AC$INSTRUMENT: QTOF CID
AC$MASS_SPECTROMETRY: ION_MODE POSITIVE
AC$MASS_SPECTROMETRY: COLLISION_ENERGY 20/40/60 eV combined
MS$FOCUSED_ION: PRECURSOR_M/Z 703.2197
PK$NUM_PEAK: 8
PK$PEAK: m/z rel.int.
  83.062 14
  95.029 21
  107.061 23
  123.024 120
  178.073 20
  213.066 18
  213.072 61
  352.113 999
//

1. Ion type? [2M+H]+
2. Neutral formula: C16H18FN3O3S
3. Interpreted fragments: 123.024 C7H4FO+
4. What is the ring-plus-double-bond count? 9
5. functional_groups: amide, sulfone, benzene ring, pyrazole, aryl fluoride
6. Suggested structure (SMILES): Cn1cc(C2CS(=O)(=O)CCCN2C(=O)c2cccc(F)c2)cn1
7. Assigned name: 4-(3-fluorobenzoyl)-3-(1-methyl-1H-pyrazol-4-yl)-1lambda6,4-thiazepane-1,1-dione
